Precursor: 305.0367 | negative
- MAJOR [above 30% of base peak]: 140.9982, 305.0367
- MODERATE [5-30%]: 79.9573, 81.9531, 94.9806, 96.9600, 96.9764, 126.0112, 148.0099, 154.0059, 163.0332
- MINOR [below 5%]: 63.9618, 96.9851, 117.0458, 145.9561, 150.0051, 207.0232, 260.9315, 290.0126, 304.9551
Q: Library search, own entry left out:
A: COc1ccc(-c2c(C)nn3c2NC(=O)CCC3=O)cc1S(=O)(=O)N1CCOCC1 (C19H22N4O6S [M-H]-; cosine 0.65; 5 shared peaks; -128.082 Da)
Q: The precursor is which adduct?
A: [M-H]-
Q: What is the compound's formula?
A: C11H15ClN2O4S
Q: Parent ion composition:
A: C11H14ClN2O4S-
Q: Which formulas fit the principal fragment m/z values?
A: 154.0059 C7H5ClNO-, 126.0112 C6H5ClN-, 96.9600 HO4S-, 79.9573 O3S-, 63.9618 O2S-
Q: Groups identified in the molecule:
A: methoxy, aniline nitrogen, sulfonamide, benzene ring, morpholine, aryl chloride
Q: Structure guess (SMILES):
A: COc1ccc(Cl)cc1NS(=O)(=O)N1CCOCC1
Q: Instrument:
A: Orbitrap ID-X, MSn scans merged into one pseudo-MS2
Q: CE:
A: merged NCE 20/40/45/60
